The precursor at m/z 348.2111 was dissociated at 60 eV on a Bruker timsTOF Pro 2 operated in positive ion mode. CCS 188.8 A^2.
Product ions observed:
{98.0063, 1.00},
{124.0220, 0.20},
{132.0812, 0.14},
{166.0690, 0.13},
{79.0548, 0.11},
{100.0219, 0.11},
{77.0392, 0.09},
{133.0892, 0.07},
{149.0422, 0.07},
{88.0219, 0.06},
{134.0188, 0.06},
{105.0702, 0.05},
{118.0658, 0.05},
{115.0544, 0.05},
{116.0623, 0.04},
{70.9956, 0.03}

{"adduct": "[M+H]+", "neutral_mass": "347.2031", "precursor_ion": "C19H30N3OS+", "fragments": "166.0690 C9H12NS+, 132.0812 C9H10N+, 124.0220 C6H6NS+, 98.0063 C4H4NS+, 79.0548 C6H7+", "formula": "C19H29N3OS", "rdbe": "7", "groups": "lactam, tertiary amine, piperidine, thiazole", "smiles": "O=C1CCCCN1C1CCN(Cc2cnc(C3CCCC3)s2)CC1"}
